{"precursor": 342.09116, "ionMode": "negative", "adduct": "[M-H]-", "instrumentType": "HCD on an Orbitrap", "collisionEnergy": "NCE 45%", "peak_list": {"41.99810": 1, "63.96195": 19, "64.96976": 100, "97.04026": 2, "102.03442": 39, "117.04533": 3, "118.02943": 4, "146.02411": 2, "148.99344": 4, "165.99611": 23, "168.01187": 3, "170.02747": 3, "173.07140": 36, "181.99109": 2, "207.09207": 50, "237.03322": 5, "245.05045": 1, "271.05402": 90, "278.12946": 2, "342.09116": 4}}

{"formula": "C17H17N3O3S", "smiles": "CCc1nnc(-c2cccc(S(=O)(=O)NCc3ccccc3)c2)o1"}
